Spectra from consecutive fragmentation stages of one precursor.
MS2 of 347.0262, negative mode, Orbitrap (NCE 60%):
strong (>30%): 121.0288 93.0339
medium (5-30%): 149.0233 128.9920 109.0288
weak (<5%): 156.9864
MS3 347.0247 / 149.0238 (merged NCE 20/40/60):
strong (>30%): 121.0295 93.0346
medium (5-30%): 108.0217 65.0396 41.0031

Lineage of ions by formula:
C16H12ClN2O3S-, minus C8H7ClN2S gives C8H5O3-
Adduct	[M+Cl]-
Formula	C16H12N2O3S
Smiles	c1cccc2c1OCC(C(=O)Nc1ccc3ncsc3c1)O2
